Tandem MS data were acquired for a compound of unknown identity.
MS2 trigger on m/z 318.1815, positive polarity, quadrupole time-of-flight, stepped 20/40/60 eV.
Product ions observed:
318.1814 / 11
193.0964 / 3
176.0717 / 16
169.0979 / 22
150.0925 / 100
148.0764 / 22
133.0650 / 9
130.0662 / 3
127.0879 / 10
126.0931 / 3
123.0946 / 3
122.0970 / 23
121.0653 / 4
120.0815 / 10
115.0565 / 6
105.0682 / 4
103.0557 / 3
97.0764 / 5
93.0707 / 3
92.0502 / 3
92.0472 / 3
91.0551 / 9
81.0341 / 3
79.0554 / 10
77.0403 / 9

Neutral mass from [M+H]+: 318.1815 - 1.0073 = 317.1742 Da.
formula_candidates=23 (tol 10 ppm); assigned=C17H23N3O3; error=+0.9 ppm; rdbe=8
Diagnostic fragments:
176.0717 C10H10NO2+, loss of C7H14N2O
169.0979 C8H13N2O2+, loss of C9H11NO
150.0925 C9H12NO+, loss of C8H12N2O2
148.0764 C9H10NO+, loss of C8H14N2O2
127.0879 C6H11N2O+, loss of C11H13NO2
122.0970 C8H12N+, loss of C9H12N2O3
120.0815 C8H10N+, loss of C9H14N2O3
91.0551 C7H7+, loss of C10H17N3O3
79.0554 C6H7+, loss of C11H17N3O3
For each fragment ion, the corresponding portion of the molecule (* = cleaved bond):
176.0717 *C(=O)N1CCC=C(c2ccco2)C1
169.0979 *C(=O)NC1CCN(C(C)=O)CC1
150.0925 *N1CCC=C(c2ccco2)C1
148.0764 *N1CCC=C(c2ccco2)C1
Our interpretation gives N-(1-acetylpiperidin-4-yl)-5-(furan-2-yl)-1,2,3,6-tetrahydropyridine-1-carboxamide (C17H23N3O3): CC(=O)N1CCC(NC(=O)N2CCC=C(c3ccco3)C2)CC1
